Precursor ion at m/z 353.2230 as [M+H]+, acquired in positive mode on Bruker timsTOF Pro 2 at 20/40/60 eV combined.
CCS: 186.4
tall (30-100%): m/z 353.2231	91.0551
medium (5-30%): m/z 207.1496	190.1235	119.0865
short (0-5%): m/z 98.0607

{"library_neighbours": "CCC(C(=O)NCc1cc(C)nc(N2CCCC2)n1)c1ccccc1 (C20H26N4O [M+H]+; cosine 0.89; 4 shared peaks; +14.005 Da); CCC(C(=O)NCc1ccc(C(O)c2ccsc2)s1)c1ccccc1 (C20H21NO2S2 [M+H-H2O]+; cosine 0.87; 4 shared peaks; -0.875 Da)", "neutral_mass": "352.2151", "candidate_formulas": "C22H28N2O2 (+1.8 ppm), C14H32N4O4S (+3.7 ppm), C11H28N8O5 (-7.2 ppm), C17H26F2N6 (-8.5 ppm), C18H24N8 (+9.5 ppm); 32 CHNOPSFCl formulas within 10 ppm", "formula": "C22H28N2O2", "precursor_ion": "C22H29N2O2+", "diagnostic_ions": "91.0551 = benzyl/tropylium", "smiles": "CCC(C(=O)NCC1CN(Cc2ccccc2)CCO1)c1ccccc1", "name": "N-[(4-benzylmorpholin-2-yl)methyl]-2-phenylbutanamide"}
